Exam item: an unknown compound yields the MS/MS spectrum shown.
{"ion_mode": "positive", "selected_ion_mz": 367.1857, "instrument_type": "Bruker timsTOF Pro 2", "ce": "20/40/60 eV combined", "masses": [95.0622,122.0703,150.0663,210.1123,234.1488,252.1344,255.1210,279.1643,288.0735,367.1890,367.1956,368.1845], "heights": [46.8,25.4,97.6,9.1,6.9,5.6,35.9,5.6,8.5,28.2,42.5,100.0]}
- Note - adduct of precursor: [M+Na]+
- Neutral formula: C17H24N6O2
- Structure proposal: CC(C)c1nc(C2(NC(=O)c3cnc(N(C)C)cn3)CCCC2)no1
